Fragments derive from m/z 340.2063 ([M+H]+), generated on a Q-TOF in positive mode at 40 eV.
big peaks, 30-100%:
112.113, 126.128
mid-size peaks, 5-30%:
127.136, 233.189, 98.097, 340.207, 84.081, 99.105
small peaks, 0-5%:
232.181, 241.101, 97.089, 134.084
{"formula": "C17H29N3O2S", "smiles": "CCCS(=O)(=O)Nc1ccc(NC2CCN(CC)CC2C)cc1"}
